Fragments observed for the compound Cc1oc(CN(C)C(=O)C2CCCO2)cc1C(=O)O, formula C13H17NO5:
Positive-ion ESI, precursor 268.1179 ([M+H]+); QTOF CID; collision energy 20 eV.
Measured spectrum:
```
121.029 (0.10) (C7H5O2+)
130.086 (0.18) (C6H12NO2+)
139.039 (1.00) (C7H7O3+)
```
CCS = 161.7
